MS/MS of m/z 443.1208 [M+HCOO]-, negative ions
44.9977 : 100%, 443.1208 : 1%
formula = C17H20F2N4O3S
smiles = c1(CNC(=O)CC)nc2c(n1C)CN(S(=O)(=O)c1ccc(F)cc1F)CC2
name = N-{[5-(2,4-DIFLUOROBENZENESULFONYL)-3-METHYL-3H,4H,5H,6H,7H-IMIDAZO[4,5-C]PYRIDIN-2-YL]METHYL}PROPANAMIDE
instrument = Orbitrap ID-X
collision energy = 15% (normalized)
